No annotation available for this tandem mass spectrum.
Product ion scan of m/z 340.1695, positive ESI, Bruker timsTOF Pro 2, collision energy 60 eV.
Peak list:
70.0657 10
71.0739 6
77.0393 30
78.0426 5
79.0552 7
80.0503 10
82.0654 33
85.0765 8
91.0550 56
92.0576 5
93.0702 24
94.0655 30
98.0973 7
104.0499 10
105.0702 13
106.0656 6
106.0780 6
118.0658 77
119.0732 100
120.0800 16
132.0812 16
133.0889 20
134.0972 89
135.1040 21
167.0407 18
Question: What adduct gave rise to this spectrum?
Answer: [M+H]+
Question: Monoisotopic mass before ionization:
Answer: 339.1617
Question: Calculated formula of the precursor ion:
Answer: C16H26N3O3S+
Question: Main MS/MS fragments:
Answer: 134.0972 C9H12N+; 119.0732 C8H9N+; 118.0658 C8H8N+
Question: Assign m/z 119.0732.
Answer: C8H9N+
Question: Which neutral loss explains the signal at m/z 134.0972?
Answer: C7H14N2O3S
Question: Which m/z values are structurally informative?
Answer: 77.0393 = phenyl
Question: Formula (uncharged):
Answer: C16H25N3O3S
Question: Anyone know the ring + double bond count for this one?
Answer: 6
Question: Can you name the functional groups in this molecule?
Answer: lactam, aniline nitrogen, sulfonamide, benzene ring
Question: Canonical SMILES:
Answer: CCC1C(=O)NCCCN1S(=O)(=O)c1ccc(C)c(N(C)C)c1
Question: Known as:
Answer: (3R)-4-[3-(dimethylamino)-4-methylbenzenesulfonyl]-3-ethyl-1,4-diazepan-2-one
